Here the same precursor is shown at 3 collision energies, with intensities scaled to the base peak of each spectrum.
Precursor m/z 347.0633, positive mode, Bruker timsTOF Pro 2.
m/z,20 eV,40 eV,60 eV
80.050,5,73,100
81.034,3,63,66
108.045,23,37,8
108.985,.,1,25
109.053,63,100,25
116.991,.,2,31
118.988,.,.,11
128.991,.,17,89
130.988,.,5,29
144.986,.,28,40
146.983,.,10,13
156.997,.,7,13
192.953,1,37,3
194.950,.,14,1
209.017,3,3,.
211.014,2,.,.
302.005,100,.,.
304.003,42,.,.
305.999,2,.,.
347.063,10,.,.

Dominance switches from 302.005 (C12H10ClFNO3S+) to 80.050 (C5H6N+) across the collision energy range.
{"adduct": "[M+H]+", "fragments": "302.005 C12H10ClFNO3S+; 192.953 C6H3ClFO2S+; 128.991 C6H3ClF+; 108.045 C6H6NO+; 81.034 C5H5O+; 80.050 C5H6N+", "formula": "C14H16ClFN2O3S", "smiles": "CN(C)C(CNS(=O)(=O)c1ccc(Cl)cc1F)c1ccco1"}
